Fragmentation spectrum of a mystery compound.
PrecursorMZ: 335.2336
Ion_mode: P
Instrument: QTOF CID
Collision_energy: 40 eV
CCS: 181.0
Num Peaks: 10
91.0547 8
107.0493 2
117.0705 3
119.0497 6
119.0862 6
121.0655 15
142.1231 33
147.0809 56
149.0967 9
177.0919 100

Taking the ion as [M+H]+, the neutral mass is 335.2336 - 1.0073 = 334.2263 Da.
There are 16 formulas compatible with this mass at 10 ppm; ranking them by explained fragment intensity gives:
C19H30N2O3 +2.0 ppm, 100%
C12H30N8OS 0.0 ppm, 56%
C14H31ClN6O +4.6 ppm, 56%
C24H30O -10.0 ppm, 44%
Result: C19H30N2O3 explains the most MS/MS signal at +2.0 ppm, RDBE 6.
Interpreting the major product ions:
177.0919 C11H13O2+, loss of C8H18N2O
149.0967 C10H13O+, loss of C9H18N2O2
147.0809 C10H11O+, loss of C9H20N2O2
142.1231 C8H16NO+, loss of C11H15NO2
121.0655 C8H9O+, loss of C11H22N2O2
ID: COc1cc2c(cc1CNCC1CCN(CCO)CC1)OC(C)C2  FORMULA: C19H30N2O3
